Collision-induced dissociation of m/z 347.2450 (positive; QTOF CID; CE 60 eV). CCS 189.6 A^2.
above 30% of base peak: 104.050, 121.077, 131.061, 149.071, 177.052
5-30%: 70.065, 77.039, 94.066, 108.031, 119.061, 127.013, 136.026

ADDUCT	[M+H]+
PRECURSOR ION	C19H31N4O2+
FRAGMENTS	149.071 C8H9N2O+, 131.061 C8H7N2+, 121.077 C7H9N2+
FORMULA	C19H30N4O2
NAME	N-[(3S)-1-(2-ethylpentanoyl)pyrrolidin-3-yl]-4-(propan-2-yl)pyrimidine-5-carboxamide
SMILES	CCCC(CC)C(=O)N1CCC(NC(=O)c2cncnc2C(C)C)C1
